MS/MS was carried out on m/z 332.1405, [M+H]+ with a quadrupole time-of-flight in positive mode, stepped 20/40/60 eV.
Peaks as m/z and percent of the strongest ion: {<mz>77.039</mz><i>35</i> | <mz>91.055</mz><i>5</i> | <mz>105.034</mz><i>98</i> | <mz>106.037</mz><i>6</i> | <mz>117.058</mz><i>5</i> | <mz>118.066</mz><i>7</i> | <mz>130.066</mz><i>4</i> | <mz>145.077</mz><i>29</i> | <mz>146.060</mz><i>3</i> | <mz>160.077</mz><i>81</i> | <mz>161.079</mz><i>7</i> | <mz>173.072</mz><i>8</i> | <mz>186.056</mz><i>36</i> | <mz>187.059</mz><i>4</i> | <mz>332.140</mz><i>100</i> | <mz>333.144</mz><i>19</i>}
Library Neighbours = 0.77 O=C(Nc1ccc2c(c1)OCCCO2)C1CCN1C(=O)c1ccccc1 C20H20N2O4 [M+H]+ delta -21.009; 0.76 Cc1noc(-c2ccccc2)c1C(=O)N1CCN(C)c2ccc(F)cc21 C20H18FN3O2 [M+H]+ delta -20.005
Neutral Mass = 331.1321
Formula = C20H17N3O2
Smiles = Cc1cc2cc(NC(=O)c3c(C)noc3-c3ccccc3)ccc2[nH]1
